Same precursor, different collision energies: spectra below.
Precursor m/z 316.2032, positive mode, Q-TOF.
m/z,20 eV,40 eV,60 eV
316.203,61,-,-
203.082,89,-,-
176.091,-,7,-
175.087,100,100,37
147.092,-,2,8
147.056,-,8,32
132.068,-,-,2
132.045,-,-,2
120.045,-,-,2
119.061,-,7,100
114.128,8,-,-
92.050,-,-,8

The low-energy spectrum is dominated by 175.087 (C10H11N2O+), the high-energy spectrum by 119.061 (C7H7N2+).
1. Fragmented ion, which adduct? [M+H]+
2. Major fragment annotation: 203.082 C11H11N2O2+, 175.087 C10H11N2O+, 147.056 C8H7N2O+, 119.061 C7H7N2+
3. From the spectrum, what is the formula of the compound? C18H25N3O2
4. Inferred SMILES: C(C(=O)N1CCCC1C(C)C)n1c(=O)n(CC)c2ccccc21
5. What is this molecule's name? 1-ethyl-3-{2-oxo-2-[2-(propan-2-yl)pyrrolidin-1-yl]ethyl}-2,3-dihydro-1H-1,3-benzodiazol-2-one
